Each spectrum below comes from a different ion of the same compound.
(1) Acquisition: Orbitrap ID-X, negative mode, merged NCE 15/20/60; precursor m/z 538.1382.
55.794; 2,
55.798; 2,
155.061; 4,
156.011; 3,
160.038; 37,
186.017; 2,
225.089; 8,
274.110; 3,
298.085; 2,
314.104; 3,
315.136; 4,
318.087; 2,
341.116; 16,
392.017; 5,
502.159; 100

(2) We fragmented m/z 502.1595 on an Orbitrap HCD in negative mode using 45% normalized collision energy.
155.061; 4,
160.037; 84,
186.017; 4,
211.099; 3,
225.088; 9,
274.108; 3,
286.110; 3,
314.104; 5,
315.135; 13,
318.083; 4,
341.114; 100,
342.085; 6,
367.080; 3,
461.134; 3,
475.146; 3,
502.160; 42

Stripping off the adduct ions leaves 503.1688 from 538.1382 as [M+Cl]-, 503.1668 from 502.1595 as [M-H]-.
1. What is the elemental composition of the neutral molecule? C26H20F3N7O
2. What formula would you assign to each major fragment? from the [M-H]- precursor, 315.135 C18H15N6-, 314.104 C18H12N5O-, 286.110 C17H12N5-, 225.088 C11H9N6-
3. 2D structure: Cc1ccc(C(=O)Nc2cccc(C(F)(F)F)c2)cc1Nc1nc(-c2cccnc2)nc2c1cnn2C
4. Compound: NVP-BHG712
